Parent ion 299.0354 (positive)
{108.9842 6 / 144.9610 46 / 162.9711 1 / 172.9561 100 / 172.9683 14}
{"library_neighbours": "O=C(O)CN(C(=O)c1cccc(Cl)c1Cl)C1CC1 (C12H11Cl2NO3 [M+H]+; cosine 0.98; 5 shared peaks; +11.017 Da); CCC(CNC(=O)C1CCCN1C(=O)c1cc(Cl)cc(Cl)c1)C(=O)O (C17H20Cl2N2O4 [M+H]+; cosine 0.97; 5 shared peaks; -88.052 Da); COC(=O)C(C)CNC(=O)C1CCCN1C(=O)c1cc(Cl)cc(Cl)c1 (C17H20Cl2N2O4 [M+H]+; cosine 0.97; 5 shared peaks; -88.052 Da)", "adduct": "[M+H]+", "formula": "C13H12Cl2N2O2", "fragments": "172.9561 C7H3Cl2O+, 144.9610 C6H3Cl2+, 108.9842 C6H2Cl+", "rdbe": "8", "groups": "amide, benzene ring, aryl chloride", "smiles": "Cc1noc(C)c1N(C)C(=O)c1cc(Cl)ccc1Cl", "instrument": "Bruker timsTOF Pro 2", "collision_energy": "40 eV"}
